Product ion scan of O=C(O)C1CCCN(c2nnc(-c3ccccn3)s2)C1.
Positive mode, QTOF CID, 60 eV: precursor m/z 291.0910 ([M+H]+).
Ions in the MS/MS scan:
[77.0263,10](C5H3N+) [78.0342,52](C5H4N+) [104.0373,100] [105.0448,58] [122.0066,11] [162.0124,23](C7H4N3S+) [191.0388,9](C8H7N4S+) [217.0547,8](C10H9N4S+)
Collision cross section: 161.3
